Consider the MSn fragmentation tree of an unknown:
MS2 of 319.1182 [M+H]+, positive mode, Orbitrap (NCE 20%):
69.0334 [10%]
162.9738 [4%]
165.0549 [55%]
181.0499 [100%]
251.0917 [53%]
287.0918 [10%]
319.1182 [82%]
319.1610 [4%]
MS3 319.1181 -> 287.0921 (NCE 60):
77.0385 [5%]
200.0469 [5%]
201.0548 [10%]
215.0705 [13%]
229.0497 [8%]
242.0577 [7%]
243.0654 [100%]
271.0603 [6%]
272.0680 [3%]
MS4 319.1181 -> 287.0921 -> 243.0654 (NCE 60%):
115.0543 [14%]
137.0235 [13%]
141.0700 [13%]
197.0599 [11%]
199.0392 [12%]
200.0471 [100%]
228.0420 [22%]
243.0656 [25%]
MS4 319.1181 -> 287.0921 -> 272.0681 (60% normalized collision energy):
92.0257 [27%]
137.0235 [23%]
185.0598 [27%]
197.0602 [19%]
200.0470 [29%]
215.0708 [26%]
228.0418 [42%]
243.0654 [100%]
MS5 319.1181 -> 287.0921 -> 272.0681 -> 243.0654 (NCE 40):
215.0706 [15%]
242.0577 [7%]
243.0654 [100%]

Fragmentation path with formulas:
C17H19O6+ -(CH4O)-> C16H15O5+ -(C2H4O)-> C14H11O4+
C17H19O6+ -(CH4O)-> C16H15O5+ -(CH3)-> C15H12O5+ -(CHO)-> C14H11O4+
Provide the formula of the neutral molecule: C17H18O6. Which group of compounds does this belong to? Organoheterocyclic compounds > Benzofurans. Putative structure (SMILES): COC1=CC(=O)CC(C)C12Oc1cc(OC)cc(OC)c1C2=O. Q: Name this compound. Dechlorogriseofulvin.
